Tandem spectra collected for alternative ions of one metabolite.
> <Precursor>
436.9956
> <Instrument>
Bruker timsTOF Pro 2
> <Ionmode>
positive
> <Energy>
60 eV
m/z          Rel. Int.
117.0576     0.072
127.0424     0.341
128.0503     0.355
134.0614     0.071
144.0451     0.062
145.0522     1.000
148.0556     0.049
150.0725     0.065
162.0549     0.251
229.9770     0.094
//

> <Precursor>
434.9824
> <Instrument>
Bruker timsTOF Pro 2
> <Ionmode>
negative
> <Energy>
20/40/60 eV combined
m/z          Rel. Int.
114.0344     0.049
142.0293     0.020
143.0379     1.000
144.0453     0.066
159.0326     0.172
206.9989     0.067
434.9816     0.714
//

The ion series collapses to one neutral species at 435.9883 from 436.9956 as [M+H]+, 435.9897 from 434.9824 as [M-H]-.
formula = C18H14BrFN2O3S
fragments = from the [M-H]- precursor, 206.9989 C9H5NO3S-, 144.0453 C9H6NO-, 143.0379 C9H5NO-, 114.0344 C8H4N-
smiles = O=c1ccc2cc(S(=O)(=O)N3CCc4c(Br)ccc(F)c4C3)ccc2[nH]1
